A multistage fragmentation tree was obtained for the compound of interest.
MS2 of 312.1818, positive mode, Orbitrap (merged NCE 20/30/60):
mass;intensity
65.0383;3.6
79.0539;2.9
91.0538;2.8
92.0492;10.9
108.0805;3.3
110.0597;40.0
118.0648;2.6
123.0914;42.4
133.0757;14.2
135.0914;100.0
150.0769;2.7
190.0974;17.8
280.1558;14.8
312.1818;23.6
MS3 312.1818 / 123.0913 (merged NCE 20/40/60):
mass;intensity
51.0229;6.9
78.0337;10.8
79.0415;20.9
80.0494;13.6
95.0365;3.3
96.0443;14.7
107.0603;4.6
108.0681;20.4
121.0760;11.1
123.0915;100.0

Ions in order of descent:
C17H22N5O+, minus C10H11N3O gives C7H11N2+
Ion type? [M+H]+. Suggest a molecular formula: C17H21N5O. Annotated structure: CN(C)c1ncccc1CNC(=O)c1ncnc2c1CCCC2.
